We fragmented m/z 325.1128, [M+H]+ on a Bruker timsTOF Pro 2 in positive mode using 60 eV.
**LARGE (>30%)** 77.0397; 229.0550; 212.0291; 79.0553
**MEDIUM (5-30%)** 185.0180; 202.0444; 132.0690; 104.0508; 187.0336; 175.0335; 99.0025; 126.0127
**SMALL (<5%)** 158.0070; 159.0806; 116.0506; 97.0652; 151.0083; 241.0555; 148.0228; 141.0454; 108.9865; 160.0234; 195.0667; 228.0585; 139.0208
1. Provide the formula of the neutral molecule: C17H16N4OS
2. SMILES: c1ccc(-c2nsc3c(NC4CC5CCC4O5)ncnc23)cc1
